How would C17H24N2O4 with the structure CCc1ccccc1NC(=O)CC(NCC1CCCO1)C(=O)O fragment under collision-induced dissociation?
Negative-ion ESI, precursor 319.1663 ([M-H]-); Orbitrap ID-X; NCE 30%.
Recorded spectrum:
small peaks, ≤ 5 %: 71.0131 [C3H3O2-]	154.0861 [C8H12NO2-]	275.1745 [C16H23N2O2-] | mid-size peaks, 5–30 %: 126.0914 [C7H12NO-]	156.0653 [C7H10NO3-]	156.0807 [C11H10N-]	198.0757 [C9H12NO4-]	259.1432 [C15H19N2O2-]	319.1641 [C17H23N2O4-] | big peaks, > 30 %: 120.0809 [C8H10N-]	174.0909 [C11H12NO-]	218.0806 [C12H12NO3-]
